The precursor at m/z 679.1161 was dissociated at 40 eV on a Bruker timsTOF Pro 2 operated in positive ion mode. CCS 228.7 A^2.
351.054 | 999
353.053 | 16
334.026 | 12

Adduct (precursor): [2M+Na]+. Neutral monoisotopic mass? 328.0630. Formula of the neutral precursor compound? C15H12N4O3S.
